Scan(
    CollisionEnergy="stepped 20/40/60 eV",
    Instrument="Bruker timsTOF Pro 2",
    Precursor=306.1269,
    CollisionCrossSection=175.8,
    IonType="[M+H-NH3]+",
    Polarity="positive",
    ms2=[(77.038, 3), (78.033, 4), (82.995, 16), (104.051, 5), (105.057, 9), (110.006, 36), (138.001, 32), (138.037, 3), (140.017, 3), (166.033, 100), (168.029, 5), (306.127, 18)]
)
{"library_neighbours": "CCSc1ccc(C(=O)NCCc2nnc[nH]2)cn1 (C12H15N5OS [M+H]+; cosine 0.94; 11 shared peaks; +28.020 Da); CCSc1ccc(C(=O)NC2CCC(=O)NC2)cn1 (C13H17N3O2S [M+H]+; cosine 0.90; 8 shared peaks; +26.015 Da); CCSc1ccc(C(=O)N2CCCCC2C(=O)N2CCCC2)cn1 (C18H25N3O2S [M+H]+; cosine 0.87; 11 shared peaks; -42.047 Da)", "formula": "C15H22N4O2S", "fragments": "166.033 C8H8NOS+; 138.001 C6H4NOS+; 110.006 C5H4NS+", "groups": "amide; urea; thioether; pyridine; piperidine", "smiles": "C1CCCN(C(=O)c2ccc(SCC)nc2)C1CNC(N)=O"}
